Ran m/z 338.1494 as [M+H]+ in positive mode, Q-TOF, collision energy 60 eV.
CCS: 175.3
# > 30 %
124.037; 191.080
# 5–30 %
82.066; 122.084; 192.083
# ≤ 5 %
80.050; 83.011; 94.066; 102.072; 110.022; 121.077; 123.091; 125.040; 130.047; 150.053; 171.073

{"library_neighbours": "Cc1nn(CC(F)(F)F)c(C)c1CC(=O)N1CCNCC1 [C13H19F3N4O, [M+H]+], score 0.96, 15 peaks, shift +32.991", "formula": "C14H19F4N3O2", "fragments": "191.080 C8H10F3N2+; 122.084 C7H10N2+; 94.066 C6H8N+; 83.011 C2H2F3+; 82.066 C5H8N+", "smiles": "OCC1CC(F)CN1C(=O)Cc1c(C)nn(CC(F)(F)F)c1C"}
